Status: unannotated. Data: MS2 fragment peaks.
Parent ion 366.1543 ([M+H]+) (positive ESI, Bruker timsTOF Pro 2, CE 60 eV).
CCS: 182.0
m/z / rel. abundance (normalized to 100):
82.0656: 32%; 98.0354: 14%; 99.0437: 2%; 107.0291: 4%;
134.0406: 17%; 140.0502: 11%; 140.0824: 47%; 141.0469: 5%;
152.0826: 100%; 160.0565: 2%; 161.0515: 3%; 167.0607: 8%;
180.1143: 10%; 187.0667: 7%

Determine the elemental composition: C17H18F3N5O. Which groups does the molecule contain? aniline nitrogen, nitrile, benzene ring, trifluoromethyl. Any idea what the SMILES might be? N#Cc1ccc(C(F)(F)F)c(NCCCn2nc3n(c2=O)CCCC3)c1.
